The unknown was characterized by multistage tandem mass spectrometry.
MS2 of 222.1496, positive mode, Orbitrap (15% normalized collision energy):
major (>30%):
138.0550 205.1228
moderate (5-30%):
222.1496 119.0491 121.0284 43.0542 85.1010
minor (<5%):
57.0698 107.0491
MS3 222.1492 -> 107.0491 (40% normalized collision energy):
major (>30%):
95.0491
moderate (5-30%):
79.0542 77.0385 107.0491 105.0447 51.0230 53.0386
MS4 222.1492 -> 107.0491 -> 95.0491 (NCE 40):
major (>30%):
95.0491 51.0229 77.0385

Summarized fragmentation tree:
C13H20NO2+ -(C6H13NO)-> C7H7O+ -(C)-> C6H7O+
- Identify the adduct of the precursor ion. [M+H]+
- Give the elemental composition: C13H19NO2
- Which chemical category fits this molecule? Benzenoids > Phenol ethers
- Which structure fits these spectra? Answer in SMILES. CCCCCCOc1ccccc1C(N)=O
- Substance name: exalamide
